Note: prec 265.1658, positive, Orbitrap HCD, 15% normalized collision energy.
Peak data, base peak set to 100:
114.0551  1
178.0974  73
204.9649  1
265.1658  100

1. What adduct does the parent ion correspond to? [M+H]+
2. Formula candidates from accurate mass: C13H20N4O2 (-0.4 ppm), C13H28OS2 (+1.4 ppm), C8H21ClN8 (+2.9 ppm), C12H24O6 (+4.7 ppm), C10H21FN4O3 (-4.7 ppm)
3. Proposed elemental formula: C13H20N4O2
4. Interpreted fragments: 178.0974 C9H12N3O+
5. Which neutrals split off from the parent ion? C4H9NO (morpholine) to 178.0974
6. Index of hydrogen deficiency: 6
7. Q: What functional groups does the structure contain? urea, morpholine, pyrrolidine, pyrazole
8. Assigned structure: Cc1cnn(C2CCN(C(=O)N3CCOCC3)C2)c1
